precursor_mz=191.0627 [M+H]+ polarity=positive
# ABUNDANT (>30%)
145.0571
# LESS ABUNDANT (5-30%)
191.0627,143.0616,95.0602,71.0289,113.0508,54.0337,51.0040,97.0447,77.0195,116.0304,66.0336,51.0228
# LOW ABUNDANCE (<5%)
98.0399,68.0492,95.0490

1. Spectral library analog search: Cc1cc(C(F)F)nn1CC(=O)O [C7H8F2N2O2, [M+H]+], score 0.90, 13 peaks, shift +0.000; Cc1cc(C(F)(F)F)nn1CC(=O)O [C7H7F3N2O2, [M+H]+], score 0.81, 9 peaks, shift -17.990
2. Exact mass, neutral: 190.0554
3. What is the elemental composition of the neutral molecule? C7H8F2N2O2
4. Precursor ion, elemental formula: C7H9F2N2O2+
5. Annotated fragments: 145.0571 C6H7F2N2+, 143.0616 C6H8FN2O+, 116.0304 C5H4F2N+, 113.0508 C5H6FN2+, 98.0399 C5H5FN+, 95.0602 C5H7N2+, 66.0336 C4H4N+, 51.0040 CHF2+
6. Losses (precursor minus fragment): CH2O2 (formic acid (or H2O + CO)) to 145.0571
7. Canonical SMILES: Cc1cc(C(F)F)n(CC(=O)O)n1
8. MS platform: Orbitrap ID-X, MSn scans merged into one pseudo-MS2
9. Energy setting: merged NCE 20/30/40/60
